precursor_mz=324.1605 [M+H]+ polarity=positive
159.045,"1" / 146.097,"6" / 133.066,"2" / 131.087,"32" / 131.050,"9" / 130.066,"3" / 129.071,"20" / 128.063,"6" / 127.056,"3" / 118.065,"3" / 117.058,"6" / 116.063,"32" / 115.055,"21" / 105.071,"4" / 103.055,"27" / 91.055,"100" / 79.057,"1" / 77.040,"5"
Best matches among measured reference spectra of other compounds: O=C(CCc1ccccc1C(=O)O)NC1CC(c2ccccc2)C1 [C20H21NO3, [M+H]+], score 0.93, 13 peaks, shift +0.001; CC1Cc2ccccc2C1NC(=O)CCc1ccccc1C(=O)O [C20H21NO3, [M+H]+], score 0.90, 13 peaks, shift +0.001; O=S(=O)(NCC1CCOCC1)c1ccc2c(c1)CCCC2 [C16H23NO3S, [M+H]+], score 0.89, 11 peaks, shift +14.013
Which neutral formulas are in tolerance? C20H21NO3 (+3.3 ppm), C11H26N5O2PS (-3.9 ppm), C15H21F4NO2 (+7.4 ppm); 31 CHNOPSFCl formulas within 10 ppm
Best-fit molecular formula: C20H21NO3
Do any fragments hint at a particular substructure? 91.055 = benzyl/tropylium; 77.040 = phenyl
Output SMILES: CCC1c2ccccc2CN1C(=O)CCc1ccccc1C(=O)O
Which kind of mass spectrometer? Bruker timsTOF Pro 2
CE: 60 eV
CCS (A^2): 176.1
